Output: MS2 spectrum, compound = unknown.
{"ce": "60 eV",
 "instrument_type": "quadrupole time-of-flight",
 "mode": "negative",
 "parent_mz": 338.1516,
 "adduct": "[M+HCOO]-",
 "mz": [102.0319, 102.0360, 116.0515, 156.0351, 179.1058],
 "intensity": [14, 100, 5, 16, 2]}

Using [M+HCOO]-, the arithmetic 338.1516 - 44.9982 gives 293.1534 Da for M.
Mass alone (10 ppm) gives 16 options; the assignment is C18H19N3O, error +2.0 ppm, RDBE 11.
Interpretation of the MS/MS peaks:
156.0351 C9H4N2O-, loss of C10H16NO2
116.0515 C8H6N-, loss of C11H14N2O3
102.0360 C7H4N-, loss of C12H16N2O3
Annotation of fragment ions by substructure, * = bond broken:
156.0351 *C(=O)NC(*)c1ccc(C#N)cc1
116.0515 *C(*)c1ccc(C#N)cc1
102.0360 *c1ccc(C#N)cc1
Assigned: 3-[1-(4-cyanophenyl)ethyl]-1-(1-phenylethyl)urea / C18H19N3O / CC(NC(=O)NC(C)c1ccc(C#N)cc1)c1ccccc1
